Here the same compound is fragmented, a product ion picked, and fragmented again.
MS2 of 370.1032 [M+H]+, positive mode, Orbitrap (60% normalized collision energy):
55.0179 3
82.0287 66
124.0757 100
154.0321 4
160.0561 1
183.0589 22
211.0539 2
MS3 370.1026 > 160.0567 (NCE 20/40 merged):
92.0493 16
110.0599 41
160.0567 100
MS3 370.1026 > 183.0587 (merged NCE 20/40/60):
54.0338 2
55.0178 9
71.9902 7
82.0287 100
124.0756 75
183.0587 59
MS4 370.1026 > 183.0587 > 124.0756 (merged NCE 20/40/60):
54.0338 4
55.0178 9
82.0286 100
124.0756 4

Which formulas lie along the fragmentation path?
C16H18F2N3O3S+ -(C9H10N2O2S)-> C7H8F2NO+
C16H18F2N3O3S+ -(C8H7F2NO2)-> C8H11N2OS+ -(CHNS)-> C7H10NO+
Predicted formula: C16H17F2N3O3S
Substance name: MMP-9-IN-1
Structure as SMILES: CCCc1cc(=O)[nH]c(SCC(=O)Nc2ccc(OC(F)F)cc2)n1
